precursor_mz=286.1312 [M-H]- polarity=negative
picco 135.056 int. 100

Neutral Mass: 287.1382
Formula: C14H17N5O2
Smiles: Cc1cc(CNC(=O)Nc2ccc(C(N)=O)cc2)n(C)n1
Instrument: Orbitrap ID-X
Collision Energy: 20% (normalized)
